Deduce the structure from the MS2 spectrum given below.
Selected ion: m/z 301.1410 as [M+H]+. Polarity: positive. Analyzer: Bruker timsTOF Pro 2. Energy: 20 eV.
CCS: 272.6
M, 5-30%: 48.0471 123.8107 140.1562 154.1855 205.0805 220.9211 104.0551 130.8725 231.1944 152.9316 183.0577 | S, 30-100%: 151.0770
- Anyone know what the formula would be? C14H16N6O2
- 2D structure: c1cc2nnnn2nc1N(C)Cc1ccc(OC)cc1OC
